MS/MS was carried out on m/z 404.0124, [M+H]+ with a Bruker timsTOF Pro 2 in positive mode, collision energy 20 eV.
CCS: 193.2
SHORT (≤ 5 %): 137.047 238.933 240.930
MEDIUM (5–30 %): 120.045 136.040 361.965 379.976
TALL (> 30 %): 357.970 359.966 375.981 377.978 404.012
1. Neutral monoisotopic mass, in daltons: 403.0048
2. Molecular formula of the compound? C16H15Cl2NO5S
3. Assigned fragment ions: 375.981 C14H12Cl2NO5S+; 357.970 C14H10Cl2NO4S+; 120.045 C7H6NO+
4. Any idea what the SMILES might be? CCOC(=O)c1ccc(NS(=O)(=O)c2ccc(Cl)c(Cl)c2OC)cc1
